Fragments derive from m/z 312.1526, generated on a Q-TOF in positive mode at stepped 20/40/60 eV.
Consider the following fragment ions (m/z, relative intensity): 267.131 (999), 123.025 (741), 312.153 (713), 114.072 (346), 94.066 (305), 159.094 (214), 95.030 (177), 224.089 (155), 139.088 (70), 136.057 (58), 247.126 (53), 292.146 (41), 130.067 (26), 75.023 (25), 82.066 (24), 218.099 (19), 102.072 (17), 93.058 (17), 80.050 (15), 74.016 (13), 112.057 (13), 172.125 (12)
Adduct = [M+H]+
Neutral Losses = FH (hydrogen fluoride) to 292.146, CH3NO (formamide (or NH3 + CO)) to 267.131
Formula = C15H19F2N3O2
Smiles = CN(CC1CC(F)CN1CC(N)=O)C(=O)c1ccccc1F
